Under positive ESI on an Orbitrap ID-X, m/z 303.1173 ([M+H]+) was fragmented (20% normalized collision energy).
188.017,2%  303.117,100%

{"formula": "C13H19FN2O3S", "smiles": "O=S(=O)(NCCCN1CCOCC1)c1ccccc1F"}
